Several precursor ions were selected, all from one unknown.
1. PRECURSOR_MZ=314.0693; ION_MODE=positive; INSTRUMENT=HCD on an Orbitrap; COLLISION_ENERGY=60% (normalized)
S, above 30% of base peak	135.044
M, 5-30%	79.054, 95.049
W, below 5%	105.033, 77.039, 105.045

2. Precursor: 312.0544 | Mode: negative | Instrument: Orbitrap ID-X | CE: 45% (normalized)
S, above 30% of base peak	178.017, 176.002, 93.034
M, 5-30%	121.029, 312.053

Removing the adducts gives 313.0620 from 314.0693 as [M+H]+, 313.0617 from 312.0544 as [M-H]-.
{"formula": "C16H12ClN3O2", "fragments": "from the [M-H]- precursor, 178.017 C8H5ClN3-; 176.002 C8H3ClN3-; 121.029 C7H5O2-; 93.034 C6H5O-", "class": "Benzodiazines", "smiles": "Clc1ccc2ncnc(NCc3ccc4c(c3)OCO4)c2c1", "name": "MBCQ"}
